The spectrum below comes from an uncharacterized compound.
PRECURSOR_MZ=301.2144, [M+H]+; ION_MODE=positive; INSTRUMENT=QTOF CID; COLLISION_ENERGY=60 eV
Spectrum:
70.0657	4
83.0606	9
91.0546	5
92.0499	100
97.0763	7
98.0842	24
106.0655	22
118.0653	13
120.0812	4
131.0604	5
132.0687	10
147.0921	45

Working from [M+H]+: M = 301.2144 - 1.0073 = 300.2071 Da.
Accurate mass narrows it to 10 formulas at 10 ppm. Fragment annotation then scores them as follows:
C13H25FN6O -0.9 ppm, 75%
C16H24N6 +2.9 ppm, 100%
C13H28N6S -8.3 ppm, 71%
Result: C16H24N6 explains the most MS/MS signal at +2.9 ppm, RDBE 8.
The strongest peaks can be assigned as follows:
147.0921 C9H11N2+, loss of C7H14N4
118.0653 C8H8N+, loss of C8H17N5
106.0655 C7H8N+, loss of C9H17N5
98.0842 C5H10N2+, loss of C11H15N4
92.0499 C6H6N+, loss of C10H19N5
Which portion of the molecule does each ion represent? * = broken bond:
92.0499 *Cc1ccncc1
Note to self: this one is CCn1c(C)nnc1CN1CCN(Cc2ccncc2)CC1, C16H24N6.
